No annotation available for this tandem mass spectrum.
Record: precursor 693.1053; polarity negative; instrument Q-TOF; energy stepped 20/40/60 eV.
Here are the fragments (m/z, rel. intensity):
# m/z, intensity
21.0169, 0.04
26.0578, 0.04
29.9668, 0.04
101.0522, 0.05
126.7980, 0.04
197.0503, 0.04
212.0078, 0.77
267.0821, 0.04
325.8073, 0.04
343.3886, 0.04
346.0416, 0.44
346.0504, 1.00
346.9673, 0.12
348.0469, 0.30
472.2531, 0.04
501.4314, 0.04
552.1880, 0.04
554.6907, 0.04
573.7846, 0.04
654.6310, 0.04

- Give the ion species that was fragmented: [2M-H]-
- Formula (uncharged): C13H15F2N3O2S2
- Deduced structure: CC(CSc1n[nH]c(-c2cc(F)cc(F)c2)n1)CS(C)(=O)=O
